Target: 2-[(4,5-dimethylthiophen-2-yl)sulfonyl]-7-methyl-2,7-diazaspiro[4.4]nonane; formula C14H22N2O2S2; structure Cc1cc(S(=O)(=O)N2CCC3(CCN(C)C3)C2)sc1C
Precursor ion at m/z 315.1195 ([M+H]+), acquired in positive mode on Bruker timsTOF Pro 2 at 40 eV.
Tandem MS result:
strong (>30%): 315.1205 [C14H23N2O2S2+] 174.9891 [C6H7O2S2+] 96.0816 [C6H10N+] 98.0972 [C6H12N+] 82.0658 [C5H8N+] 127.0220 139.1241 [C8H15N2+] 110.0972 [C7H12N+]
Collision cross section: 177.3
